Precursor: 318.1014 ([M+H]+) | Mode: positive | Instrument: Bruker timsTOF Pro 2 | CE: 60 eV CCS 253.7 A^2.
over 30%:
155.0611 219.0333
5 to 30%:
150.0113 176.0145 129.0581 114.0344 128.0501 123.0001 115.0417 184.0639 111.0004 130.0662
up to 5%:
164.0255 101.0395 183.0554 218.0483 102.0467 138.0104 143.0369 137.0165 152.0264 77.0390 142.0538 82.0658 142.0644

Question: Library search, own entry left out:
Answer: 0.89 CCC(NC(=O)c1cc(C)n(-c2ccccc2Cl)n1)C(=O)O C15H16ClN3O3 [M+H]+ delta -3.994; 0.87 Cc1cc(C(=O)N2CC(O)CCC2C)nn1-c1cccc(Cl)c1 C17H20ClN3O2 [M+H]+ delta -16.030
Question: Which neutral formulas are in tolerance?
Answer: C13H17ClFN3O3 (-0.4 ppm), C16H16ClN3O2 (+3.2 ppm), C10H23NO6S2 (-8.1 ppm); 53 CHNOPSFCl formulas within 10 ppm
Question: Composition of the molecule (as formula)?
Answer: C16H16ClN3O2
Question: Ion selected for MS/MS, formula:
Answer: C16H17ClN3O2+
Question: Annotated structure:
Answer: N1(C(=O)c2cc(C)n(-c3cccc(Cl)c3)n2)CCC12COC2
